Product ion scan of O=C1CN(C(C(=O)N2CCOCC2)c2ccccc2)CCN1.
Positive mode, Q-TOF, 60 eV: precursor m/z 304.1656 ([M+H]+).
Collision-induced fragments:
strong (>30%): 91.055 [C7H7+] 105.070 176.108 [C11H14NO+]
medium (5-30%): 79.055 [C6H7+] 103.055 [C8H7+] 117.058 [C8H7N+] 132.081 [C9H10N+] 161.108 [C10H13N2+]
CCS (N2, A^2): 171.4
